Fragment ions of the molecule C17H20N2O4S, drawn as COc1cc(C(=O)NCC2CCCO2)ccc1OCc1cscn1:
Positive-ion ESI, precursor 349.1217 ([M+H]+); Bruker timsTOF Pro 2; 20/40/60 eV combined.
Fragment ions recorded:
- > 30 %: 98.0064 [C4H4NS+]	248.0393 [C12H10NO3S+]
- 5–30 %: 151.0398 [C8H7O3+]	349.1232 [C17H21N2O4S+]
- ≤ 5 %: 70.9955	205.0202 [C10H7NO2S+]	220.0440 [C11H10NO2S+]	222.0594 [C11H12NO2S+]	233.0150
CCS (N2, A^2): 188.9
